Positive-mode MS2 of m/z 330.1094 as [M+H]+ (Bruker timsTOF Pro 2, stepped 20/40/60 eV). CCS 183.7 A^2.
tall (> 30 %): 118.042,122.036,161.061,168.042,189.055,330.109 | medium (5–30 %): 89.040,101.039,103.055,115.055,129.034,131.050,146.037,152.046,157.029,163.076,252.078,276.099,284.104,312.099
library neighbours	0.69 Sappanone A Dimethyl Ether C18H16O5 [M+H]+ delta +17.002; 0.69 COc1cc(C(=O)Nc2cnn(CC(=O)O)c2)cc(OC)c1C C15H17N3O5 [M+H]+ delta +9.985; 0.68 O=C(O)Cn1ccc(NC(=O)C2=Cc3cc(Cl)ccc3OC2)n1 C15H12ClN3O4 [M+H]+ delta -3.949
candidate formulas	C9H12F5N7O (-0.7 ppm), C16H21ClFNOS (+1.5 ppm), C16H15N3O5 (+2.9 ppm), C10H20ClN3O7 (+9.6 ppm); 58 CHNOPSFCl formulas within 10 ppm
formula	C16H15N3O5
precursor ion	C16H16N3O5+
fragments	189.055 C11H9O3+; 161.061 C10H9O2+; 122.036 C5H4N3O+
name	2-[3-(8-methoxy-2H-chromene-3-amido)-1H-pyrazol-1-yl]acetic acid
smiles	COc1cccc2c1OCC(C(=O)Nc1ccn(CC(=O)O)n1)=C2
